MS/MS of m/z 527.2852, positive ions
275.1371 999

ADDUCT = [2M+Na]+
NEUTRAL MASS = 252.1474
FORMULA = C13H20N2O3
PRECURSOR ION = C26H40N4NaO6+
INSTRUMENT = Bruker timsTOF Pro 2
COLLISION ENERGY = stepped 20/40/60 eV
CCS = 230.2
